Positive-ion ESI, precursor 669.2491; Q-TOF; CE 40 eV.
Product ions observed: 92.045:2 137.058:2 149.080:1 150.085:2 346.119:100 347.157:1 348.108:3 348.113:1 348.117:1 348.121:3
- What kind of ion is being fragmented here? [2M+Na]+
- Neutral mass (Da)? 323.1304
- Formula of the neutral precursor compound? C15H21N3O3S
- Moieties: amide, thioether, pyridine, pyrrolidine
- Write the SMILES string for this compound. CON(C)C(=O)c1cccnc1SC(C)C(=O)N1CCCC1
